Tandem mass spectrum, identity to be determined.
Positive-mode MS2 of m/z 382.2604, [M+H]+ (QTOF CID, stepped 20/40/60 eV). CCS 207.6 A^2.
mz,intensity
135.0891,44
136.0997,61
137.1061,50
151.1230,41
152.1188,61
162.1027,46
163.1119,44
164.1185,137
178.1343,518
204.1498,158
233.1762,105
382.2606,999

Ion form [M+H]+; neutral M computed as 382.2604 - 1.0073 = 381.2531.
Formula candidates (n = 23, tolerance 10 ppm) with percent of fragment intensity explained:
C22H31N5O +0.7 ppm, 93%
C19H32FN5O2 -2.3 ppm, 93%
C20H36N3O2P -3.6 ppm, 93%
C21H36ClN3O -4.1 ppm, 93%
Result: C22H31N5O (+0.7 ppm, RDBE 10). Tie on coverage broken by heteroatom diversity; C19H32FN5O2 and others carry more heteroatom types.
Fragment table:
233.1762 C13H21N4+, loss of C9H11NO
204.1498 C12H18N3+, loss of C10H14N2O
178.1343 C10H16N3+, loss of C12H16N2O
164.1185 C9H14N3+, loss of C13H18N2O
162.1027 C9H12N3+, loss of C13H20N2O
152.1188 C8H14N3+, loss of C14H18N2O
151.1230 C9H15N2+, loss of C13H17N3O
137.1061 C8H13N2+, loss of C14H19N3O
136.0997 C8H12N2+, loss of C14H20N3O
Observed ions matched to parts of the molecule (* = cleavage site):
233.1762 *CN1CCN(c2cc(C)nc(C(C)C)n2)CC1
204.1498 *CCN(CC*)c1cc(C)nc(C(C)C)n1
152.1188 *N(*)c1cc(C)nc(C(C)C)n1
137.1061 *c1cc(C)nc(C(C)C)n1
Thus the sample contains N-(2-ethylphenyl)-2-{4-[6-methyl-2-(propan-2-yl)pyrimidin-4-yl]piperazin-1-yl}acetamide (C22H31N5O), drawn as CC(C)c1nc(C)cc(N2CCN(CC(=O)Nc3ccccc3CC)CC2)n1.
